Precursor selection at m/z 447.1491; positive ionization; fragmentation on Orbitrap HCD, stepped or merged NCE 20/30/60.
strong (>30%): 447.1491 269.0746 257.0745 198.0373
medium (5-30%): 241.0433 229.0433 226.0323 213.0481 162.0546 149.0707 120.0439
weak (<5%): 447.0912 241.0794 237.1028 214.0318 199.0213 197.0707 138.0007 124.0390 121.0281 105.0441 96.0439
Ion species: [M+H]+. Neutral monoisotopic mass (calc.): 446.1413. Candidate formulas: C25H28Cl2O3 (+0.6 ppm), C24H22N4O3S (+1.3 ppm), C19H26O12 (-1.4 ppm), C20H22N4O8 (-4.3 ppm); 136 CHNOPSFCl formulas within 5 ppm. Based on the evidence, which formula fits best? C24H22N4O3S. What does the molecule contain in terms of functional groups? amide; lactam; benzene ring; pyridine. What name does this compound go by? 4-ACETAMIDO-N-[(6-ETHYL-5-OXO-5,6-DIHYDROPYRIDO[2,3-B][1,5]BENZOTHIAZEPIN-9-YL)METHYL]BENZAMIDE. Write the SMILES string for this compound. S1c2cc(CNC(=O)c3ccc(NC(C)=O)cc3)ccc2N(CC)C(=O)c2cccnc21.
